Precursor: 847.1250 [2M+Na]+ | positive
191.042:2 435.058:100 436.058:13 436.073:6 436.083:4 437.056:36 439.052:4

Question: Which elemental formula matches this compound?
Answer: C18H21ClN2O3S2
Question: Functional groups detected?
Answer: amide; aniline nitrogen; sulfonamide; benzene ring; thiophene; aryl chloride
Question: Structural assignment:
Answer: CC(=O)NCCc1ccc(S(=O)(=O)N2CC(C)(C)c3c(Cl)cccc32)s1
Question: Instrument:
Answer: Bruker timsTOF Pro 2
Question: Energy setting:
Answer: 60 eV
Question: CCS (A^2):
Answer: 278.5
